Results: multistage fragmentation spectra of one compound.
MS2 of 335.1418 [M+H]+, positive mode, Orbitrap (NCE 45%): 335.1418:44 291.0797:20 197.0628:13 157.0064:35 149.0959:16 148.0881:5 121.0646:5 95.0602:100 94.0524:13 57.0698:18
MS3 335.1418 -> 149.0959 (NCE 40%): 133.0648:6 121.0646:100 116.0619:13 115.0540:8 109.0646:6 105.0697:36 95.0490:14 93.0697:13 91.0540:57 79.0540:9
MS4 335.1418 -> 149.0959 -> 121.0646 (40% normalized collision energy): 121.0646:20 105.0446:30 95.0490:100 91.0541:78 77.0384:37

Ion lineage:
C17H23N2O3S+ -(C7H10N2O2S)-> C10H13O+ -(C2H4)-> C8H9O+
Formula: C17H22N2O3S
Smiles: n1ccc(NS(=O)(=O)c2cc(C(C)(C)C)ccc2OCC)cc1
Name: 5-tert-Butyl-2-ethoxy-N-pyridin-4-yl-benzenesulfonamide
